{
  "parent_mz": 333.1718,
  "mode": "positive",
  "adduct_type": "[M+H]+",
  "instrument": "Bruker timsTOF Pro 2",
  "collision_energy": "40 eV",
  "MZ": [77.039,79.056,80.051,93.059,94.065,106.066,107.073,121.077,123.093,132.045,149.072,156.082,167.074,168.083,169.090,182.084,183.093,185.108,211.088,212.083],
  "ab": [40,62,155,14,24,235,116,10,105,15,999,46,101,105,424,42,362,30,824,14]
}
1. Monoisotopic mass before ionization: 332.1637
2. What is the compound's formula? C20H20N4O
3. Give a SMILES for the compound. C(NC(=O)NCc1ccc(C)nc1)(c1ccccc1)c1ccncc1
